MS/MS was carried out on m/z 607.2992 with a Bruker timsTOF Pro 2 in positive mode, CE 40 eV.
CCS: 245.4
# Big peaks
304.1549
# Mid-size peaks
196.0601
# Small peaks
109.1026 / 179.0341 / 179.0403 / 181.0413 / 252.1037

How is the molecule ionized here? [2M+H]+
Chemical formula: C17H21NO4
Functional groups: carboxylic acid, amide, benzene ring
Give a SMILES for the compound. O=C(O)COc1ccc(C(=O)NC2CCC=CCCC2)cc1
